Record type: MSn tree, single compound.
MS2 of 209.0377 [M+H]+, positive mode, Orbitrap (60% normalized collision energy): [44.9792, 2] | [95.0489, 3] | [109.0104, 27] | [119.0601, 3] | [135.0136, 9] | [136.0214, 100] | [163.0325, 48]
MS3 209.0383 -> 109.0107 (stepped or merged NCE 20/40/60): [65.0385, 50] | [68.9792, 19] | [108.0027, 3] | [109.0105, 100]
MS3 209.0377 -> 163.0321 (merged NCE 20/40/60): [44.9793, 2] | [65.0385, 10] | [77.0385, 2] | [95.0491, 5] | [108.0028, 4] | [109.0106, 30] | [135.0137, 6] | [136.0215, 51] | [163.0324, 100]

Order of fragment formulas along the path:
C9H9N2O2S+ -(CH2O2)-> C8H7N2S+
Formula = C9H8N2O2S
Smiles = C(Nc1nc2ccccc2s1)C(=O)O
